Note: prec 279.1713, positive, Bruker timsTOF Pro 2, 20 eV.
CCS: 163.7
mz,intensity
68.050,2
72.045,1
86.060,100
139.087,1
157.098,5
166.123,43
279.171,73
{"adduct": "[M+H]+", "formula": "C15H22N2O3", "smiles": "Cc1cccc(C)c1OCCNC(=O)C1CC(O)CN1"}
